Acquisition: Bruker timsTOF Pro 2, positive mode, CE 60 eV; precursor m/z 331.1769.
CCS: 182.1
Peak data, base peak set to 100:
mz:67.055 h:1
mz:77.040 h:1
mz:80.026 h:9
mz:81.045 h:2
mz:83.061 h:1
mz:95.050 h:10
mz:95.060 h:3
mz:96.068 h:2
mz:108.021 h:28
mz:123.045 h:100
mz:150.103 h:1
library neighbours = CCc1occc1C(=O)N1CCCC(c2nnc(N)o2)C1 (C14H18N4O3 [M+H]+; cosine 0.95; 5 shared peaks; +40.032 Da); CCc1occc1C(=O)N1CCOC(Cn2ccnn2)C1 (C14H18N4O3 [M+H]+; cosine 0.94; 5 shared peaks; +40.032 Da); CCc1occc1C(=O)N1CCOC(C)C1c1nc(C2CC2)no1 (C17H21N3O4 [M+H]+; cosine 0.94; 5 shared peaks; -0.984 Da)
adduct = [M+H]+
candidate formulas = C17H22N4O3 (+1.3 ppm), C15H27N2O4P (-3.7 ppm), C14H26N4O3S (-8.9 ppm); 39 CHNOPSFCl formulas within 10 ppm
formula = C17H22N4O3
smiles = CCc1occc1C(=O)NC1CCC(=O)N(C)C1c1ccnn1C
